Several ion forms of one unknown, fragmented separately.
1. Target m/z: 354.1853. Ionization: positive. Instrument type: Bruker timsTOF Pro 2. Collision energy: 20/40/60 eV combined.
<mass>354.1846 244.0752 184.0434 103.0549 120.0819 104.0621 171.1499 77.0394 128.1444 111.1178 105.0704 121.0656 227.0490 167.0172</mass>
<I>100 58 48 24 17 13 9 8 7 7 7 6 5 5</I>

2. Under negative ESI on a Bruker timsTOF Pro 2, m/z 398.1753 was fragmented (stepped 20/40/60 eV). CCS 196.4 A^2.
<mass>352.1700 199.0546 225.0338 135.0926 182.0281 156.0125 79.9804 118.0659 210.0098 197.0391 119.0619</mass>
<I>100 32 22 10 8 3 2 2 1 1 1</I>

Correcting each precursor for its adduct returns 353.1780 from 354.1853 as [M+H]+; 353.1771 from 398.1753 as [M+HCOO]-.
Formula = C17H27N3O3S
Fragments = from the [M+HCOO]- precursor, 352.1700 C17H26N3O3S-; 225.0338 C9H9N2O3S-; 199.0546 C8H11N2O2S-; 182.0281 C8H8NO2S-; 135.0926 C8H11N2-
Smiles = CC(NC(=O)NC1CCCCCCC1)c1cccc(S(N)(=O)=O)c1
